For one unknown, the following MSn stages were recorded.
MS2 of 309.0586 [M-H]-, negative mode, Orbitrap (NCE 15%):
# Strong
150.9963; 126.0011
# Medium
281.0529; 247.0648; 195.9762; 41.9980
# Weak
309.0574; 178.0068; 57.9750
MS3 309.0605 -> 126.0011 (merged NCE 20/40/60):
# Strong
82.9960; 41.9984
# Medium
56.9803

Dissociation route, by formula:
C11H13N6OS2- -(C6H9N5S)-> C5H4NOS-
{"formula": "C11H14N6OS2", "smiles": "C(=S)(NC(=O)c1cccs1)Nc1nnn(CCCC)n1"}
